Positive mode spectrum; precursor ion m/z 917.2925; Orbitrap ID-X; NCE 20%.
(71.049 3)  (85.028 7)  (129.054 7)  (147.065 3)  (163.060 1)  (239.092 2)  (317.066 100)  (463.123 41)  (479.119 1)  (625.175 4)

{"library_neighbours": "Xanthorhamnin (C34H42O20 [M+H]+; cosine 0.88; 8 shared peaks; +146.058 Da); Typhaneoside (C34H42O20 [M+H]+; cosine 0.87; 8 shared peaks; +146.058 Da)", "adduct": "[M+H]+", "formula": "C40H52O24", "smiles": "COc1c(OC2OC(C)C(O)C(O)C2O)cc2oc(-c3ccc(O)cc3)c(OC3OC(COC4OC(C)C(O)C(O)C4O)C(O)C(O)C3OC3OC(C)C(O)C(O)C3O)c(=O)c2c1O"}
